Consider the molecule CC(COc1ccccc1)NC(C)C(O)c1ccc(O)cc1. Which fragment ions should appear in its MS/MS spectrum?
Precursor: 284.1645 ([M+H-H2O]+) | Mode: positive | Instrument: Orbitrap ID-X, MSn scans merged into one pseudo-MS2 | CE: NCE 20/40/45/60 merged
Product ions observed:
strong (>30%): 95.0490 [C6H7O+] 105.0697 [C8H9+] 107.0489 [C7H7O+] 133.0646 [C9H9O+] 284.1642 [C18H22NO2+]
medium (5-30%): 51.0229 [C4H3+] 77.0385 [C6H5+] 79.0540 [C6H7+] 135.0801 [C9H11O+] 149.0834 [C9H11NO+] 150.0912 [C9H12NO+] 190.1223 [C12H16NO+]
